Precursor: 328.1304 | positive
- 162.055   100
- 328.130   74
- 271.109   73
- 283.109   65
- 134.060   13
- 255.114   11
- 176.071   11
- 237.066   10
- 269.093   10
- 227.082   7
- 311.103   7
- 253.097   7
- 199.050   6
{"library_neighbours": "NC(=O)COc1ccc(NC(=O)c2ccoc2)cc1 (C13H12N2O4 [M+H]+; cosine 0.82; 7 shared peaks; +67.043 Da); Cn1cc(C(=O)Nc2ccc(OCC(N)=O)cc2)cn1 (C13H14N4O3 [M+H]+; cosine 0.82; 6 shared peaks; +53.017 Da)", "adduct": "[M+H]+", "candidate_formulas": "C16H22ClNO4 (-1.9 ppm), C17H17N3O4 (+3.7 ppm), C15H19F2N3OS (+4.4 ppm); 23 CHNOPSFCl formulas within 5 ppm", "formula": "C17H17N3O4", "fragments": "283.109 C16H15N2O3+, 271.109 C15H15N2O3+, 269.093 C15H13N2O3+, 255.114 C15H15N2O2+, 237.066 C14H9N2O2+, 227.082 C13H11N2O2+, 162.055 C9H8NO2+, 134.060 C8H8NO+", "smiles": "NC(=O)COc1ccc(NC(=O)c2cc(C3CC3)[nH]c(=O)c2)cc1", "name": "N-[4-(carbamoylmethoxy)phenyl]-6-cyclopropyl-2-oxo-1,2-dihydropyridine-4-carboxamide", "instrument": "Orbitrap ID-X", "collision_energy": "NCE 30%"}
